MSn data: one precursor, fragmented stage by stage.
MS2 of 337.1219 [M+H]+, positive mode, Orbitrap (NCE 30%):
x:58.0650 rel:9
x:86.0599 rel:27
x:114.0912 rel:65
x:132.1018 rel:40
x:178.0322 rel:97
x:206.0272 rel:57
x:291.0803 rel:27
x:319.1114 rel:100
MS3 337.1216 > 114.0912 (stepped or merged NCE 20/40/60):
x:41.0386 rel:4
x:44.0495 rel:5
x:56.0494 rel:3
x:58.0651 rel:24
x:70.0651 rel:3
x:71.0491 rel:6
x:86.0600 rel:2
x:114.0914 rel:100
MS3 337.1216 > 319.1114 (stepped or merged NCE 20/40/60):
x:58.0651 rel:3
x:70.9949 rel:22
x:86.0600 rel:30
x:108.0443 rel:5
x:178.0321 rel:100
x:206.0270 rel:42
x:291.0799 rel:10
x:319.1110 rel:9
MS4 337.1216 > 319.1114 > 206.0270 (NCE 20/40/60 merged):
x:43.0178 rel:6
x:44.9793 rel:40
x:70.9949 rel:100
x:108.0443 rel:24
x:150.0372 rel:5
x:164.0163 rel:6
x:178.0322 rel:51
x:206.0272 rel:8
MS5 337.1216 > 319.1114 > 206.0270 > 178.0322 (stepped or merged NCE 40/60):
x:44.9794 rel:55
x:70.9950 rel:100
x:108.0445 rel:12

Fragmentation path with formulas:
C16H21N2O4S+ -(C10H9NO3S)-> C6H12NO+
C16H21N2O4S+ -(H2O)-> C16H19N2O3S+ -(C6H11NO)-> C10H8NO2S+ -(CO)-> C9H8NOS+
formula	C16H20N2O4S
smiles	Cc1ccc(-c2nc(CC(=O)N3CCOCC3CCO)cs2)o1
